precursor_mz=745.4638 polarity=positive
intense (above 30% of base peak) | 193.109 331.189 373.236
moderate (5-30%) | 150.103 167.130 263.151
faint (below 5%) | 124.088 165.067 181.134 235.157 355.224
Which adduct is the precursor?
[2M+H]+
Neutral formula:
C19H28N6O2
Identify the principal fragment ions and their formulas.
331.189 C16H23N6O2+, 263.151 C13H19N4O2+, 193.109 C9H13N4O+, 167.130 C8H15N4+, 150.103 C8H12N3+, 124.088 C6H10N3+
Identify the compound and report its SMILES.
CC(NC(=O)C1CCOC1c1ccnn1C(C)C)c1nnc2n1CCCC2
Instrument:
Bruker timsTOF Pro 2
Energy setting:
60 eV
Collision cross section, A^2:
264.8
